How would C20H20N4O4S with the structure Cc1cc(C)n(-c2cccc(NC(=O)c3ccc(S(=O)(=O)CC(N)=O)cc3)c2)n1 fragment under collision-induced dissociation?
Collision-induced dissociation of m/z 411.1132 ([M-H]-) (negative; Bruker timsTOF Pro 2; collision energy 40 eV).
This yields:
(186.1037,100) [C11H12N3-]  (368.1089,30) [C19H18N3O3S-]  (155.0169,26) [C7H7O2S-]  (305.1397,16)  (304.1446,8)  (289.1208,6)  (139.9928,5)  (305.1483,5)  (288.1143,3) [C18H14N3O-]
Ion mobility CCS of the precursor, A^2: 224.7
